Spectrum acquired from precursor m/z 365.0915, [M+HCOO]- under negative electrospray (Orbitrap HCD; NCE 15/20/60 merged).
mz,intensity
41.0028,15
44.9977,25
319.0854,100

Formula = C16H17ClN2O3
Smiles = CC1(NC(=O)c2cc(-c3cccc(Cl)c3)no2)CCOCC1
